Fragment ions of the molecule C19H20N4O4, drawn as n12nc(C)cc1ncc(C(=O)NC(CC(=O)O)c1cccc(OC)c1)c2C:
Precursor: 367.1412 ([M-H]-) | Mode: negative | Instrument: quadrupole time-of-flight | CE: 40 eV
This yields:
{189.078=18;177.055=5;146.073=100;103.055=6}
CCS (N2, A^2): 205.6
